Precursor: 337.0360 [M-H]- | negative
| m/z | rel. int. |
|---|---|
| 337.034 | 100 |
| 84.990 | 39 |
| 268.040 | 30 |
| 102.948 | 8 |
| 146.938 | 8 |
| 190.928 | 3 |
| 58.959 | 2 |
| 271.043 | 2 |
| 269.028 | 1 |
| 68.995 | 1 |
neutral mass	338.0434
candidate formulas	C16H10ClF3N2O (-0.3 ppm), C14H15ClN4S2 (+1.8 ppm), C8H16F2N2O6S2 (+4.4 ppm); 62 CHNOPSFCl formulas within 5 ppm
formula	C16H10ClF3N2O
fragments	84.990 CF3O-
smiles	FC(F)(F)Oc1ccc(Nc2ccc3cccc(Cl)c3n2)cc1
instrument	Orbitrap ID-X
collision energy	stepped or merged NCE 20/45/60
